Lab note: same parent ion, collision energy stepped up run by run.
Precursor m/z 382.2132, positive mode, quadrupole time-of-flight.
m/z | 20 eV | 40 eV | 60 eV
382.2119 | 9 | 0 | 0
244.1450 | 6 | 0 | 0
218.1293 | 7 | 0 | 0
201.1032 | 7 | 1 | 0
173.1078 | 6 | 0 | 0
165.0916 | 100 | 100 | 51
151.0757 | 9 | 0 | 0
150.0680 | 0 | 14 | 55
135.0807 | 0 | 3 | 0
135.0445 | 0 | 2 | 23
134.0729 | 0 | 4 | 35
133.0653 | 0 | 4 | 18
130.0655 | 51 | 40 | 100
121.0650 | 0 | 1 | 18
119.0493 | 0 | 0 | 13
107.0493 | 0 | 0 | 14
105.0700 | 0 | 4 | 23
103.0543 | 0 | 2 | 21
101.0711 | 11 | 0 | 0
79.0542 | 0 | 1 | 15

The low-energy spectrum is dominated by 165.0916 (C10H13O2+), the high-energy spectrum by 130.0655 (C9H8N+).
Adduct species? [M+H]+. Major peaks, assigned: 165.0916 C10H13O2+; 135.0445 C8H7O2+; 133.0653 C9H9O+; 130.0655 C9H8N+; 121.0650 C8H9O+; 119.0493 C8H7O+; 107.0493 C7H7O+; 105.0700 C8H9+. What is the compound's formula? C22H27N3O3. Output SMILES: CCN(Cc1ccc2[nH]ccc2c1)C(=O)NC(C)c1ccc(OC)c(OC)c1.
